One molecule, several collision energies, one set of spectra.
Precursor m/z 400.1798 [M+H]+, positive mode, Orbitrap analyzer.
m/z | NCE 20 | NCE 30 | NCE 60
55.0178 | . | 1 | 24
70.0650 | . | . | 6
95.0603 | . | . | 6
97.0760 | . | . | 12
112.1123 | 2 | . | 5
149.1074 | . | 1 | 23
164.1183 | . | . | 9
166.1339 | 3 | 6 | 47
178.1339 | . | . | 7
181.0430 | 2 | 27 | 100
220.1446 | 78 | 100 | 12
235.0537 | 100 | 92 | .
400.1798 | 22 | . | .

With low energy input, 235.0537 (C11H11N2O2S+) is the prominent product ion; with high energy input, 181.0430 (C8H9N2OS+) is.
{"formula": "C20H25N5O2S", "smiles": "Cc1cc(C2CCCN(C(=O)CCn3cnc4sc(C)c(C)c4c3=O)C2)n[nH]1"}
